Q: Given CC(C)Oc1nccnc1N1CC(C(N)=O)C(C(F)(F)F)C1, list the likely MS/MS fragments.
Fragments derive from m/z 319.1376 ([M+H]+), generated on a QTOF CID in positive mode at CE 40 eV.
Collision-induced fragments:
mz=124.051 int=33
mz=166.048 int=128 [C6H7F3NO+]
mz=172.052 int=41
mz=192.057 int=51
mz=204.075 int=33 [C8H9F3N3+]
mz=212.064 int=76
mz=220.052 int=29
mz=232.070 int=345 [C9H9F3N3O+]
mz=240.059 int=144 [C10H8F2N3O2+]
mz=242.054 int=593 [C10H7F3N3O+]
mz=260.065 int=1000 [C10H9F3N3O2+]
mz=277.091 int=54 [C10H12F3N4O2+]
CCS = 165.0
